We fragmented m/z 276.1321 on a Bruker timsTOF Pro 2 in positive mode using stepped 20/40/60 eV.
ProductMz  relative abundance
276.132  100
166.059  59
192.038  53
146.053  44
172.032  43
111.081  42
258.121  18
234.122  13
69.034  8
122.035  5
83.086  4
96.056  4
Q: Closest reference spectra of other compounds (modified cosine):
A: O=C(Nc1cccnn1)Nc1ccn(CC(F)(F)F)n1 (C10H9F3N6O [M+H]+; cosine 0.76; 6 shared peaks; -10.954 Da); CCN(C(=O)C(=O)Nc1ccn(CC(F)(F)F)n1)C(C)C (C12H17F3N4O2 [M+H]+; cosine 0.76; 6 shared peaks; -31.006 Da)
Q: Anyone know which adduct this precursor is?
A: [M+H]+
Q: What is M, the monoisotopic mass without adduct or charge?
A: 275.1245
Q: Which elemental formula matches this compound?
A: C12H16F3N3O
Q: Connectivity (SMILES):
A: Cc1c(C(F)(F)F)n[nH]c1NC(=O)CC(C)C1CC1
